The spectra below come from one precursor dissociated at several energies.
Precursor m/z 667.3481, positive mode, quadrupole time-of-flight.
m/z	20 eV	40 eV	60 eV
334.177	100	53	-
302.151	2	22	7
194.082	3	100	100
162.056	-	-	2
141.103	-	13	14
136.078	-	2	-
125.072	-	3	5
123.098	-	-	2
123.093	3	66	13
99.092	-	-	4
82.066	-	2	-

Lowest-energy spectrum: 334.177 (C17H24N3O4+) on top. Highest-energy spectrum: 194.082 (C10H12NO3+) on top.
1. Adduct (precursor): [2M+H]+
2. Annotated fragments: 334.177 C17H24N3O4+, 302.151 C16H20N3O3+, 194.082 C10H12NO3+, 141.103 C7H13N2O+, 123.093 C7H11N2+
3. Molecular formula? C17H23N3O4
4. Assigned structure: CCc1[nH]c(C(=O)N2C3CCC2CC(=O)NC3)c(C)c1C(=O)OC
